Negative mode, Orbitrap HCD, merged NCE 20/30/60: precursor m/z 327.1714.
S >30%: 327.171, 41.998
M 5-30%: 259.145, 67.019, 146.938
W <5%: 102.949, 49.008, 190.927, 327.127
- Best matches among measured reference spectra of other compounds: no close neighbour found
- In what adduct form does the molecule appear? [M-H]-
- Formula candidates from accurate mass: C19H24N2O3 (0.0 ppm), C9H22F2N8O3 (+1.2 ppm), C12H24N8OS (-2.1 ppm), C15H28F3O2P (+2.4 ppm), C14H27F3N2OS (-2.9 ppm); 18 CHNOPSFCl formulas within 5 ppm
- Predicted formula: C19H24N2O3
- Main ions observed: 259.145 C15H19N2O2-; 67.019 C4H3O-; 41.998 CNO-
- DBE: 9
- What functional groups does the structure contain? amide; benzene ring; furan
- Annotation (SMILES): CC(C)(C)c1ccc(C(=O)NCCCNC(=O)c2ccco2)cc1
